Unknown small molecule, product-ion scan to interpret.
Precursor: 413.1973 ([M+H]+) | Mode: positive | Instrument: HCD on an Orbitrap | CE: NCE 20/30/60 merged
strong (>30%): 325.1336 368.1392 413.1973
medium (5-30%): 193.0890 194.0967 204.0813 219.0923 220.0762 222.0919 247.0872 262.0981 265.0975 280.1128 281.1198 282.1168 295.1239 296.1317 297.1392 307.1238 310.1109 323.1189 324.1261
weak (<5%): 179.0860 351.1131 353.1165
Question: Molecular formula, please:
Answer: C25H24N4O2
Question: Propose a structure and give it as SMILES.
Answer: CN(C)Cc1cccc(N=C(c2ccccc2)c2c(O)[nH]c3cc(C(N)=O)ccc23)c1
